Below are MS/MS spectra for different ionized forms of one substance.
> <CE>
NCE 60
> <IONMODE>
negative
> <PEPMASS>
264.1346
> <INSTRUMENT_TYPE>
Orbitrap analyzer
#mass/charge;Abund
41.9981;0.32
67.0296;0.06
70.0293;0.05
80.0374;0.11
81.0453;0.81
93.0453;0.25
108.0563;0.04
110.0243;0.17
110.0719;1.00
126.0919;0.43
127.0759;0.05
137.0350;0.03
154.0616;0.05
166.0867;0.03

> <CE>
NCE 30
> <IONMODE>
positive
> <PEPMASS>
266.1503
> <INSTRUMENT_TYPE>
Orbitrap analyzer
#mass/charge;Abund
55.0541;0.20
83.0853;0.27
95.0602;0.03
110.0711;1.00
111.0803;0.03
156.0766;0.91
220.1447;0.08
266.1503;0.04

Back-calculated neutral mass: 265.1419 from 264.1346 as [M-H]-, 265.1430 from 266.1503 as [M+H]+.
Anyone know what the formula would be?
C13H19N3O3
Exercise: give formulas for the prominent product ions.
from the [M-H]- precursor, 126.0919 C7H12NO-, 110.0719 C5H8N3-, 93.0453 C5H5N2-, 81.0453 C4H5N2-, 41.9981 CNO-
SMILES:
CC1(C)CC(C(=O)NC(Cc2cnc[nH]2)C(=O)O)C1
